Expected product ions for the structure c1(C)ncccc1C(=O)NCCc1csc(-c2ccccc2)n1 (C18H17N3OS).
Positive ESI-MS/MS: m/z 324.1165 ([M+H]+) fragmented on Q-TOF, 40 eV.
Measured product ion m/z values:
strong (>30%): 92.0495 [C6H6N+] 120.0445 [C7H6NO+]
medium (5-30%): 85.0108 188.0530 [C11H10NS+]
weak (<5%): 65.0387 104.0490 [C7H6N+] 108.0557 190.0502 191.1018
CCS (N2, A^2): 175.9
